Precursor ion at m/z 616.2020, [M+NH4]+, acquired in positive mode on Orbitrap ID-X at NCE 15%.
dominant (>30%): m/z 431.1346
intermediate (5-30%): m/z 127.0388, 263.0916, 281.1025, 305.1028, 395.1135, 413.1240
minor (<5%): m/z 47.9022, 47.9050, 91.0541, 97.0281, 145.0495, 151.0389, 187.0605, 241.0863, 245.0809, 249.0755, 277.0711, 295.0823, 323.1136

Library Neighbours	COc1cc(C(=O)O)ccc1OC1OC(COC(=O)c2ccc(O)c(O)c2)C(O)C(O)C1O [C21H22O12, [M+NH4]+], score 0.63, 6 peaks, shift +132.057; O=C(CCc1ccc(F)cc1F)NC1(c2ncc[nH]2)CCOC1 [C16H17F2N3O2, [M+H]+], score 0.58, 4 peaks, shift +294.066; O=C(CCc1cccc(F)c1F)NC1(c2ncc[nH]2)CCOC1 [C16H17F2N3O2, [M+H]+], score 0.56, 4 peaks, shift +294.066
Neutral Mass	598.1686
Formula	C30H30O13
Np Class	Shikimates and Phenylpropanoids / Phenylethanoids (C6-C2) / Phenylethanoids
Groups	ester, ketone, alcohol, glycoside, benzene ring
Name	Jacaglabroside b
Smiles	O=C1C=CC(O)(CC(=O)OCC2OC(OC(=O)CC3(O)C=CC(=O)C=C3)C(OC(=O)Cc3ccccc3)C(O)C2O)C=C1
Reported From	Jacaranda glabra
